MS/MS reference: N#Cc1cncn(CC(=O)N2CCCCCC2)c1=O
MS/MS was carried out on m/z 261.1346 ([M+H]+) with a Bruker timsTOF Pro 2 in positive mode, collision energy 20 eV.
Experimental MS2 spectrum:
Strong (30-100%): [98.0967 [C6H12N+]	140.1077 [C8H14NO+]	261.1353 [C13H17N4O2+]]
Medium (5-30%): [100.1128 [C6H14N+]	112.1126 [C7H14N+]]
Weak (0-5%): [162.0307 [C7H4N3O2+]]
CCS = 166.1
